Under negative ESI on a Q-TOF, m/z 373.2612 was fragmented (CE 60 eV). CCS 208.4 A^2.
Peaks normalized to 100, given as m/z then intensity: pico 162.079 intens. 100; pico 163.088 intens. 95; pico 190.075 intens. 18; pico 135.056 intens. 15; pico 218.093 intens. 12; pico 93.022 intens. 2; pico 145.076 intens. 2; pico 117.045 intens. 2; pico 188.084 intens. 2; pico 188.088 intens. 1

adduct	[M-H]-
neutral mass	374.2682
precursor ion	C21H33N4O2-
fragments	190.075 C10H10N2O2-; 163.088 C9H11N2O-; 162.079 C9H10N2O-
formula	C21H34N4O2
rdbe	7
groups	amide; tertiary amine; piperidine; pyrrolidine
smiles	N(CC(C(C)C)N1CCC(C)CC1)C(=O)c1c[nH]c(C(=O)N2CCCC2)c1
